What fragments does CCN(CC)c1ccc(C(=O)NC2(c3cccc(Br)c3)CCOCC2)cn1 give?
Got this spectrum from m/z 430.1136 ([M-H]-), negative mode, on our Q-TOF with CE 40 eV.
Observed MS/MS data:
strong (>30%): 244.1461 [C14H18N3O-] 78.9188 [Br-]
medium (5-30%): 430.1118 [C21H25BrN3O2-] 149.1089 [C9H13N2-]
weak (<5%): 281.9960
